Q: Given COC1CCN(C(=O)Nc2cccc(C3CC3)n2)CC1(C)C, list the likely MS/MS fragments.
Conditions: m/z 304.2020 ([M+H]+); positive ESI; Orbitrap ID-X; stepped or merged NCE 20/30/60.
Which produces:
[55.054:7] <C4H7+>
[70.065:6] <C4H8N+>
[91.054:21] <C7H7+>
[112.112:11] <C7H14N+>
[117.057:10] <C8H7N+>
[118.065:34] <C8H8N+>
[144.138:31] <C8H18NO+>
[151.050:3]
[161.071:100] <C9H9N2O+>
[304.202:70] <C17H26N3O2+>
